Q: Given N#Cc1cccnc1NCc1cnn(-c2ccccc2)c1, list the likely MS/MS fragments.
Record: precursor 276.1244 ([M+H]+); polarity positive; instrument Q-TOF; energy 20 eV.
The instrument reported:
strong (>30%): 145.077 [C9H9N2+] 157.077 [C10H9N2+] 276.125 [C16H14N5+]
medium (5-30%): 132.056 [C7H6N3+]
